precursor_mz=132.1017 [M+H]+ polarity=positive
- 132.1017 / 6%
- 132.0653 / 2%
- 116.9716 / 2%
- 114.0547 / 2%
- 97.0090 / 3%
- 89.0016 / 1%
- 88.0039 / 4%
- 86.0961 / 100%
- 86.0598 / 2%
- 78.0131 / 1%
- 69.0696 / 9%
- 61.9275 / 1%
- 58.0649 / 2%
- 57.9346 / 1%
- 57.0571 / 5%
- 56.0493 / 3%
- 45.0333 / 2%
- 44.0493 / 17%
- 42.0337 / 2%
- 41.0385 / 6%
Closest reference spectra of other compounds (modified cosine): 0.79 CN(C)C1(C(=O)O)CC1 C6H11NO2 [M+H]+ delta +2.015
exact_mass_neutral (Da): 131.0946
Provide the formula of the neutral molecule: C6H13NO2
Which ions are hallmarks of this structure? 86.0961 = leucine/isoleucine immonium
Q: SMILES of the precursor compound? CCC(C)C(N)C(=O)O
List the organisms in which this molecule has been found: Caenorhabditis elegans, Homo sapiens and others
Which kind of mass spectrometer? Orbitrap ID-X
Energy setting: NCE 15/20/60 merged
